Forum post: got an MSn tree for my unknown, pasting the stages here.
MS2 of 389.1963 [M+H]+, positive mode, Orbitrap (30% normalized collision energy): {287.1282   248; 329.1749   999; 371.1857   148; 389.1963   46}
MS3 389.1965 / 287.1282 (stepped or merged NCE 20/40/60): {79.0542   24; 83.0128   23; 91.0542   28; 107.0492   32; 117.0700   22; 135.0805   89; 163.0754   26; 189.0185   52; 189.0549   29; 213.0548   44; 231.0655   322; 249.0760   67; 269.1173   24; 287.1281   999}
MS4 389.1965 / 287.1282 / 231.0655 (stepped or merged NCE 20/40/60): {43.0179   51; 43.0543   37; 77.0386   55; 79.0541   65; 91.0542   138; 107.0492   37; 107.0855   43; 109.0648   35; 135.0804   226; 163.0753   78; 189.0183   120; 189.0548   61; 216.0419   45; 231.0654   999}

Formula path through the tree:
C22H29O6+, minus C5H10O2 gives C17H19O4+, minus C4H8 gives C13H11O4+
Formula: C22H28O6
Class: 1-benzopyrans
Smiles: CCCC(CC(=O)O)c1c2c(c(O)c3c1OC(C)C(C)C3=O)C=CC(C)(C)O2
Name: Isoapetalic acid
